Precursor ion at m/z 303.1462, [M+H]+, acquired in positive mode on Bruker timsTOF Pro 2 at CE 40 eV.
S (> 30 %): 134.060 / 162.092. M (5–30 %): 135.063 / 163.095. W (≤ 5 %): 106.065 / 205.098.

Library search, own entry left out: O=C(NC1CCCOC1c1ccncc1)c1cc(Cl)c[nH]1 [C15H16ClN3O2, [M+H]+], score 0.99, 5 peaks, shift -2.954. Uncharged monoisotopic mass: 302.1379. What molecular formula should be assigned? C15H18N4O3. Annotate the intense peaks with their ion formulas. 162.092 C10H12NO+, 134.060 C8H8NO+, 106.065 C7H8N+. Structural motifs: urea, pyridine. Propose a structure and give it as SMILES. Cc1conc1NC(=O)NC1CCCOC1c1ccncc1.
